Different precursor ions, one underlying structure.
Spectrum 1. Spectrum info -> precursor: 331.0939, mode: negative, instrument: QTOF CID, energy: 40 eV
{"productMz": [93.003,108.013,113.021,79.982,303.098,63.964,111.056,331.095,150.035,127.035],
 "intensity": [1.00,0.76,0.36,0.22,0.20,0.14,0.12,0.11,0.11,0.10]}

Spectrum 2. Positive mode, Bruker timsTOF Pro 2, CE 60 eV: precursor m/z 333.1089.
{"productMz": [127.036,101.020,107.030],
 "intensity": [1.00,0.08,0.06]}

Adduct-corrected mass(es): 332.1012 from 331.0939 as [M-H]-; 332.1016 from 333.1089 as [M+H]+.
FORMULA: C14H18F2N2O3S
FRAGMENTS: from the [M-H]- precursor, 303.098 C13H17F2N2O2S-, 113.021 C6H3F2-, 108.013 C2H6NO2S-, 93.003 C2H5O2S-, 79.982 H2NO2S-
SMILES: CCS(=O)(=O)NC1CCCN(Cc2ccc(F)cc2F)C1=O
